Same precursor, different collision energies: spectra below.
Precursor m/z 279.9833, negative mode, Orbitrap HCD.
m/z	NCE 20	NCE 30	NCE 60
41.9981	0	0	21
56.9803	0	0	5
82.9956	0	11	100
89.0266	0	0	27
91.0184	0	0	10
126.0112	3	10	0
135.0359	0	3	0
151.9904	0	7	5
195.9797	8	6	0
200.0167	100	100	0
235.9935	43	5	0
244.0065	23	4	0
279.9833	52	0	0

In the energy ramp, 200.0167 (C11H6NOS-) starts as the base peak and 82.9956 (C4H3S-) ends as it.
Question: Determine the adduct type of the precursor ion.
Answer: [M-H]-
Question: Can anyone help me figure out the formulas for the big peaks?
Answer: 244.0065 C12H6NO3S-, 235.9935 C11H7ClNOS-, 200.0167 C11H6NOS-, 89.0266 C6H3N-, 82.9956 C4H3S-, 41.9981 CNO-
Question: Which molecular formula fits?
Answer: C12H8ClNO3S
Question: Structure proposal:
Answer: O=C(O)c1ccc(Cl)c(NC(=O)c2cccs2)c1
Question: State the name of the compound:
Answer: 4-chloro-3-(thiophene-2-amido)benzoic acid
